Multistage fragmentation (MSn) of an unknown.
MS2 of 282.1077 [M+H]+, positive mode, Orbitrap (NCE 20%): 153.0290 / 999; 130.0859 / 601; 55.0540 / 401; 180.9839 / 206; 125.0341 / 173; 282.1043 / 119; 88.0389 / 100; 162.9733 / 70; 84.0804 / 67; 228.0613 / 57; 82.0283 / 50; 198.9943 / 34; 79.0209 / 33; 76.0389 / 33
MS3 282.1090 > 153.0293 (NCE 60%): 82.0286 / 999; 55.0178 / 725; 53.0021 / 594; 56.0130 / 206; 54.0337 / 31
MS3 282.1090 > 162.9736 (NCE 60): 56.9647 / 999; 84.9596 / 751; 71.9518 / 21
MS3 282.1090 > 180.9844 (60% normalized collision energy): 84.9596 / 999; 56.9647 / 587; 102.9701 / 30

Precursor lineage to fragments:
C12H16N3O5+ -(C6H11NO2)-> C6H5N2O3+
What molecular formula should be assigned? C12H15N3O5. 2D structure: O=C(O)CN(CC1CC1)C(=O)Cn1ccc(=O)[nH]c1=O.
